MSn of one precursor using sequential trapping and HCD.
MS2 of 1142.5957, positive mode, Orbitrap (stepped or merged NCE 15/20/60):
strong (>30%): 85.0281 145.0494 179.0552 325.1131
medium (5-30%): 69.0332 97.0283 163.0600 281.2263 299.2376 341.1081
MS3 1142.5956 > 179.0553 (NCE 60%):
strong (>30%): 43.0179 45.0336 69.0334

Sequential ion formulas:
C53H92NO25+ -(C47H81NO19)-> C6H11O6+
Which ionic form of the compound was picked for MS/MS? [M+NH4]+. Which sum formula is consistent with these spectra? C53H88O25. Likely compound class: Steroids and steroid derivatives / Steroidal glycosides. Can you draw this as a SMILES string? COC1CC(OC2CCC3(C)C(=CCC4C3CCC3(C)C(C(C)O)CCC43O)C2)OC(C)C1OC1OC(C)C(OC2OC(COC3OC(COC4OC(CO)C(O)C(O)C4O)C(O)C(O)C3O)C(O)C(O)C2O)C(OC)C1O.
